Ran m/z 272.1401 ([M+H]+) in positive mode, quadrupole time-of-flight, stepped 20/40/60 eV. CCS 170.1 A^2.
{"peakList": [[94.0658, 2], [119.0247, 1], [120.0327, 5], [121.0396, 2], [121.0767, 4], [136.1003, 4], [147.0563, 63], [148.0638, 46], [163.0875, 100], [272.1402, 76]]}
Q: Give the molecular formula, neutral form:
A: C15H17N3O2
Q: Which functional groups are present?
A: amide; pyridine
Q: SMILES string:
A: CC(C)c1ccc(NC(=O)c2cc(C3CC3)on2)cn1
Q: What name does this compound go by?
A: 5-cyclopropyl-N-[6-(propan-2-yl)pyridin-3-yl]-1,2-oxazole-3-carboxamide
